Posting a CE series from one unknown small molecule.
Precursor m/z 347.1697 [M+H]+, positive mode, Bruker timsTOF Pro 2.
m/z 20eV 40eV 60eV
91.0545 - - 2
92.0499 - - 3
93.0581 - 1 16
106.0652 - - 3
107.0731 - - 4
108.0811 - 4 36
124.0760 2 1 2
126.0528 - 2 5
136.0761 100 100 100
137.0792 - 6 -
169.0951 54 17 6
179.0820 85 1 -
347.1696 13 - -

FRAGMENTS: 179.0820 C9H11N2O2+; 169.0951 C6H12F3N2+; 136.0761 C8H10NO+; 108.0811 C7H10N+
FORMULA: C15H21F3N4O2
SMILES: Cc1cc(C)c(CNC(=O)N2CCN(CC(F)(F)F)CC2)c(=O)[nH]1
